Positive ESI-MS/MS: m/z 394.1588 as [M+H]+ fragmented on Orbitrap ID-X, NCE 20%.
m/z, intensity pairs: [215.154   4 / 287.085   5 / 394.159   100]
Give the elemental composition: C22H23N3O2S
Key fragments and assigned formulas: 287.085 C15H15N2O2S+, 215.154 C14H19N2+
What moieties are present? carboxylic acid, aniline nitrogen, benzene ring
Structure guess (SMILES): Cc1cccc(NC2=NC(=S)N(c3cccc(C(=O)O)c3)C23CCCCC3)c1
